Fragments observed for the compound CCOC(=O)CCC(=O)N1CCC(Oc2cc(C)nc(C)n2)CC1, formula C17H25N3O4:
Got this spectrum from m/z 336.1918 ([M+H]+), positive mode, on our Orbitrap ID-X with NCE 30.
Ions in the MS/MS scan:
mz|relative abundance
84.0804|17
91.0539|2
100.0390|2
101.0229|9
119.0851|2
125.0706|100
129.0543|21
166.0861|60
